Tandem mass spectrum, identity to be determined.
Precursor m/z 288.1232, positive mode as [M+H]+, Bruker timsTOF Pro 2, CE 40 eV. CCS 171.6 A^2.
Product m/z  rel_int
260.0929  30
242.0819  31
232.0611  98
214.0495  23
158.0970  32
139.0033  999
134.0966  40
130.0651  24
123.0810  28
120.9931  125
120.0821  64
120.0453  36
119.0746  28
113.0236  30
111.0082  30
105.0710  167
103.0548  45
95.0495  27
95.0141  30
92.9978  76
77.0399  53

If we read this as [M+H]+, the neutral should be 288.1232 - 1.0073 = 287.1159 Da.
Candidate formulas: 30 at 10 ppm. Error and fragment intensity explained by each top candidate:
C16H17NO4 +0.6 ppm, 100%
C14H19F2NOS +1.3 ppm, 95%
C11H18ClN5O2 +3.6 ppm, 97%
C10H18N5O3P +4.2 ppm, 100%
C9H14FN7O3 +5.9 ppm, 100%
Candidate C16H17NO4 preferred (+0.6 ppm, RDBE 9); candidates such as C10H18N5O3P achieve the same coverage only with more heteroatom kinds.
Annotated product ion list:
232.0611 C12H10NO4+, loss of C4H8
139.0033 C6H3O4+, loss of C10H15N
134.0966 C9H12N+, loss of C7H6O4
120.9931 C6HO3+, loss of C10H17NO
120.0821 C8H10N+, loss of C8H8O4
105.0710 C8H9+, loss of C8H9NO4
103.0548 C8H7+, loss of C8H11NO4
92.9978 C5HO2+, loss of C11H17NO2
77.0399 C6H5+, loss of C10H13NO4; phenyl
Cleaved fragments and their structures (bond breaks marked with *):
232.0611 *c1ccc(*)c(NC(=O)c2cc(C(=O)O)co2)c1
139.0033 *C(=O)c1cc(C(=O)O)co1
120.9931 *C(=O)c1coc(C(*)=O)c1
The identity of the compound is OC(=O)c1coc(C(=O)Nc2cc(CC)ccc2CC)c1, formula C16H17NO4.
